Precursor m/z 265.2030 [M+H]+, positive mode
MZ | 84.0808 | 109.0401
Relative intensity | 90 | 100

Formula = C14H24N4O
Precursor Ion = C14H25N4O+
Fragments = 109.0401 C5H5N2O+, 84.0808 C5H10N+
Smiles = c1(C)cc(C(=O)N2CCCC(N)C2)nn1C(C)(C)C
Instrument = Bruker timsTOF Pro 2
Collision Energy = 60 eV
Ccs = 171.3
